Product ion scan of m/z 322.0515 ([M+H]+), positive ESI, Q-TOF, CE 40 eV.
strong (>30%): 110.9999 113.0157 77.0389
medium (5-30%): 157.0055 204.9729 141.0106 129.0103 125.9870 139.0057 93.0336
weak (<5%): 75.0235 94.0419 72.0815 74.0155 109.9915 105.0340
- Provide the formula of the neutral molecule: C12H16ClNO5S
- Putative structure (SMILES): CCCN(CC(=O)O)S(=O)(=O)c1cc(Cl)ccc1OC
